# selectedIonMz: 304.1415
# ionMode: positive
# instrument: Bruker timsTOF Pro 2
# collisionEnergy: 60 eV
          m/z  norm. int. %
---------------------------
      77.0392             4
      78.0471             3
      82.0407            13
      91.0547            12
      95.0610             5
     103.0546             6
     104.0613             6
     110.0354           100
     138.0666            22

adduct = [M+H]+
precursor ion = C14H18N5O3+
fragments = 138.0666 C6H8N3O+, 110.0354 C4H4N3O+, 103.0546 C8H7+, 91.0547 C7H7+, 82.0407 C3H4N3+
diagnostic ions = 91.0547 = benzyl/tropylium, 77.0392 = phenyl
formula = C14H17N5O3
rdbe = 9
name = 3-(1-ethyl-1H-pyrazol-4-yl)-1-[2-(4-nitrophenyl)ethyl]urea
smiles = CCn1cc(NC(=O)NCCc2ccc([N+](=O)[O-])cc2)cn1
